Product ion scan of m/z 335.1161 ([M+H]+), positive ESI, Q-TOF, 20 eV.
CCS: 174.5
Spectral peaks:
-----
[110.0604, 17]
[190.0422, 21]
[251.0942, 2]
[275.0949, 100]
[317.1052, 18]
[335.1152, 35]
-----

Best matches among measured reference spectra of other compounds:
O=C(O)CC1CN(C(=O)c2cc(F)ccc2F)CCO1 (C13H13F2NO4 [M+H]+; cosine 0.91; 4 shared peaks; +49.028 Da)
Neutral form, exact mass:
334.1077
Possible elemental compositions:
C15H15FN4O4 (+3.3 ppm), C13H12F2N8O (-4.2 ppm), C10H22O12 (-6.9 ppm), C9H24FN4O2PS2 (+7.8 ppm), C11H24Cl2N2O5 (+7.8 ppm); 80 CHNOPSFCl formulas within 10 ppm
Assigned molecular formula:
C15H15FN4O4
Can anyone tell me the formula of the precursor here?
C15H16FN4O4+
Proposed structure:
O=C(O)CC1CN(C(=O)c2cnn(-c3ccc(F)cc3)n2)CCO1
